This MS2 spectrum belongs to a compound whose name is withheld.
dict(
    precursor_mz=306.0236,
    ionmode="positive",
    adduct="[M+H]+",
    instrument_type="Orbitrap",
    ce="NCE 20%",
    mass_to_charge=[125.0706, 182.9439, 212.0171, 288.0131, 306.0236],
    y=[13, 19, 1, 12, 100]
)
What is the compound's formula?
C13H12BrN3O
Which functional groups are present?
amide; benzene ring; pyrimidine; aryl bromide
Inferred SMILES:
Cc1cc(C)nc(NC(=O)c2ccccc2Br)n1
Exam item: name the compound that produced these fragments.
2-bromo-N-(4,6-dimethylpyrimidin-2-yl)benzamide
